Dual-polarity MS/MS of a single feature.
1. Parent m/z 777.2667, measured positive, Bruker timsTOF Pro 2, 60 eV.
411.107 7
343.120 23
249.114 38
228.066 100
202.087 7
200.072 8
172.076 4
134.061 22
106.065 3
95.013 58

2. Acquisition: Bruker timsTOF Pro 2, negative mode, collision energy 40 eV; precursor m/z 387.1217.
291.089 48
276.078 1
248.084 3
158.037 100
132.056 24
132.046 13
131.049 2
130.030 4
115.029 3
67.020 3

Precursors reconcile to 388.1297 from 777.2667 as [2M+H]+; 388.1290 from 387.1217 as [M-H]-.
FORMULA: C20H16N6O3
FRAGMENTS: from the [2M+H]+ precursor, 228.066 C13H10NO3+; 202.087 C12H12NO2+; 172.076 C11H10NO+; 134.061 C8H8NO+; 95.013 C5H3O2+
SMILES: c1(C)ccc(C(=O)Nc2cccc(-n3cnnn3)c2)cc1NC(=O)c1ccco1
